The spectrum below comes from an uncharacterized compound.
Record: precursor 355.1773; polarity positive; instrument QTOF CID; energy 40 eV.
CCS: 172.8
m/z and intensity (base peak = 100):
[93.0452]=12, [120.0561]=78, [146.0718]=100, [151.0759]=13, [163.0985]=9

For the [M+H]+ case the neutral comes to 355.1773 - 1.0073 = 354.1700 Da.
Mass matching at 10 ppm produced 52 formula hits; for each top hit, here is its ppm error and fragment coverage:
C12H22N10OS +0.4 ppm, 100%
C16H23FN4O4 -0.9 ppm, 100%
C17H27N2O4P -2.3 ppm, 100%
C19H22N4O3 +2.4 ppm, 100%
Coverage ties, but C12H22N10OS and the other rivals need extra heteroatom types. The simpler C19H22N4O3 is right (+2.4 ppm; RDBE 11).
Diagnostic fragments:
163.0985 C8H11N4+, loss of C11H12O3
151.0759 C9H11O2+, loss of C10H12N4O
146.0718 C8H8N3+, loss of C11H15NO3
120.0561 C6H6N3+, loss of C13H17NO3
Annotation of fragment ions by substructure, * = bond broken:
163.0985 *NC(C)c1nnc2ccccn12
151.0759 *Cc1ccc(OC)c(OC)c1
146.0718 *C(C)c1nnc2ccccn12
120.0561 *c1nnc2ccccn12
Formula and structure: C19H22N4O3; COc1ccc(CCC(=O)NC(C)c2nnc3ccccn23)cc1OC
